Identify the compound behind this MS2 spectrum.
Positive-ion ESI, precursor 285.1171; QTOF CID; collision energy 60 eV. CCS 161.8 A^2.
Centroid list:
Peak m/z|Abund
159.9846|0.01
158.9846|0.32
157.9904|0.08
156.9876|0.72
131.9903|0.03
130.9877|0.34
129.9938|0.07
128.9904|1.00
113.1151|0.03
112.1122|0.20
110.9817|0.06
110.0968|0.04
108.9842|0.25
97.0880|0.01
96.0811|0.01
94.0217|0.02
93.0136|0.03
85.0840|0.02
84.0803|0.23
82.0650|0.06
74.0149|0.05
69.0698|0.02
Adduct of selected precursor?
[M+H]+
Empirical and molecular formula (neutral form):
C14H18ClFN2O
Any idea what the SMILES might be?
CCN1CCC(NC(=O)c2ccc(F)cc2Cl)CC1
